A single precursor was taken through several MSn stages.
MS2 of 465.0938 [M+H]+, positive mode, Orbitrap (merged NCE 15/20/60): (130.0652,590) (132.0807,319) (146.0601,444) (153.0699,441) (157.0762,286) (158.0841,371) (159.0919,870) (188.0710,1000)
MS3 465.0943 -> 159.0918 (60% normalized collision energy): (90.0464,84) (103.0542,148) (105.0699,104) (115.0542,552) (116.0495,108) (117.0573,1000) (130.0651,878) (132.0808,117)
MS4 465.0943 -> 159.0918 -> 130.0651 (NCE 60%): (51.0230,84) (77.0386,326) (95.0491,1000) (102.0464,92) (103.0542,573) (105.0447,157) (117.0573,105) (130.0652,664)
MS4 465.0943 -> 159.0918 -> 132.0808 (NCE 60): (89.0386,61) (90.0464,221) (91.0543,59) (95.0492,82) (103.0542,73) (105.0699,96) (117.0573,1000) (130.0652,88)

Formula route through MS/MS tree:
C24H21N2O4S2+ -(C14H10O4S2)-> C10H11N2+ -(CH3N)-> C9H8N+
C24H21N2O4S2+ -(C14H10O4S2)-> C10H11N2+ -(CHN)-> C9H10N+
Formula	C24H20N2O4S2
Class	Carboxylic acids and derivatives / Amino acids, peptides, and analogues
Smiles	Cc1ccc(C#Cc2ccc(S(=O)(=O)NC(Cc3c[nH]c4ccccc34)C(=O)O)s2)cc1
